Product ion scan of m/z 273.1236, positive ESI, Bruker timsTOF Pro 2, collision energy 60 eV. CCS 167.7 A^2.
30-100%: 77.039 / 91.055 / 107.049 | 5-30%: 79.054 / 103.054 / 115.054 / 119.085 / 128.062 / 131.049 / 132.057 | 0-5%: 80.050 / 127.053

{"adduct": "[M+H]+", "precursor_ion": "C15H17N2O3+", "fragments": "107.049 C7H7O+; 91.055 C7H7+; 77.039 C6H5+", "diagnostic_ions": "91.055 = benzyl/tropylium, 77.039 = phenyl", "formula": "C15H16N2O3", "rdbe": "9", "groups": "amide, phenol, benzene ring", "name": "3-cyclopropyl-3-(4-hydroxyphenyl)-N-(1,2-oxazol-4-yl)propanamide", "smiles": "O=C(CC(c1ccc(O)cc1)C1CC1)Nc1cnoc1"}
